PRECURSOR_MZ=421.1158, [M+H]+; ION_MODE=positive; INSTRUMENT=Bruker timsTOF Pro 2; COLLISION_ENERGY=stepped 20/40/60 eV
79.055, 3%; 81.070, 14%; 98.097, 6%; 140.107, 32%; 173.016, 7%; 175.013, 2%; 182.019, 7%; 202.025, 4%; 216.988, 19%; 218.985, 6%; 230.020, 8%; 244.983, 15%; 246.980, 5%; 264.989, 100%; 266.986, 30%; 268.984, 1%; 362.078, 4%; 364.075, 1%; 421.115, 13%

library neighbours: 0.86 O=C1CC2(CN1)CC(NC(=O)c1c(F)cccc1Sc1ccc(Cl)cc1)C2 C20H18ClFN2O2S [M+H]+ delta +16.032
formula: C21H22ClFN2O2S
precursor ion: C21H23ClFN2O2S+
fragments: 264.989 C13H7ClFOS+; 216.988 C12H6ClS+; 140.107 C8H14NO+
rdbe: 11
smiles: CC(=O)NC1CCC(NC(=O)c2c(F)cccc2Sc2ccc(Cl)cc2)CC1
